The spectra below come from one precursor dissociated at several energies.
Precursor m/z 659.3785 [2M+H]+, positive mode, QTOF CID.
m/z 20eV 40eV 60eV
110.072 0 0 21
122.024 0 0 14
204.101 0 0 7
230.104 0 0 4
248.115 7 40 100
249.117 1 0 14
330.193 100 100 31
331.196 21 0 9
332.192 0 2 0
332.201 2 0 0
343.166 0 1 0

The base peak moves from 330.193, C17H24N5O2+, at the lowest energy to 248.115, C11H14N5O2+, at the highest.
1. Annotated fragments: 330.193 C17H24N5O2+; 248.115 C11H14N5O2+; 122.024 C6H4NO2+; 110.072 C5H8N3+
2. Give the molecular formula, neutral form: C17H23N5O2
3. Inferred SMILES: CCn1cnnc1CNC(=O)c1ccnc(OC2CCCCC2)c1
